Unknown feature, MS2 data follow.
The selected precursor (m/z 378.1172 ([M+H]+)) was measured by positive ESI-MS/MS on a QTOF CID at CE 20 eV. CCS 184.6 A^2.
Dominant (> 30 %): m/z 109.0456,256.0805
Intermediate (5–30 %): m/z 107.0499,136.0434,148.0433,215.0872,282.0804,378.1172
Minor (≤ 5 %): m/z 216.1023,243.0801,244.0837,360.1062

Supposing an [M+H]+ ion, M works out to 378.1172 - 1.0073 = 377.1099 Da.
Q: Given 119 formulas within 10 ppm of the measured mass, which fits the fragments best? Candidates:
C17H14F3N5O2 -0.1 ppm, 100%
C19H20FNO4S +0.6 ppm, 98%
C11H16FN7O7 +1.1 ppm, 99%
C14H15F4N5O3 -3.1 ppm, 100%
In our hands C19H20FNO4S and C17H14F3N5O2 covered the product ions equally; we went with C19H20FNO4S (+0.6 ppm, RDBE 10).
Consistent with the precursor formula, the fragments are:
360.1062 C19H19FNO3S+, loss of water (H2O)
282.0804 C13H16NO4S+, loss of C6H5F
256.0805 C12H15FNO2S+, loss of C7H6O2
148.0433 C5H10NO2S+, loss of C14H11FO2
136.0434 C4H10NO2S+, loss of C15H11FO2
109.0456 C7H6F+, loss of C12H15NO4S; fluorobenzyl
The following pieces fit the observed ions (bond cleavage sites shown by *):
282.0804 *CN(C(=O)COc1ccccc1)C1CCS(=O)(=O)C1
148.0433 *CN(*)C1CCS(=O)(=O)C1
136.0434 *N(*)C1CCS(=O)(=O)C1
109.0456 *Cc1ccccc1F
Output: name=N-(1,1-dioxo-1lambda6-thiolan-3-yl)-N-[(2-fluorophenyl)methyl]-2-phenoxyacetamide; formula=C19H20FNO4S; smiles=O=C(COc1ccccc1)N(Cc1ccccc1F)C1CCS(=O)(=O)C1
